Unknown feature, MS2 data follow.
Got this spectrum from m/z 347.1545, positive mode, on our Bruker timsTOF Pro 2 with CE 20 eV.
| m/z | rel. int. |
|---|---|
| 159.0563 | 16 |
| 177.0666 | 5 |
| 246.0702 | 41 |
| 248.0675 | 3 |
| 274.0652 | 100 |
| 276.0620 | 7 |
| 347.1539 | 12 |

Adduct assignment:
[M+H]+
Composition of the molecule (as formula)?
C17H22N4O2S
SMILES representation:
CCC(C)NC(=O)C1CSCN1C(=O)c1cn2c(C)cccc2n1
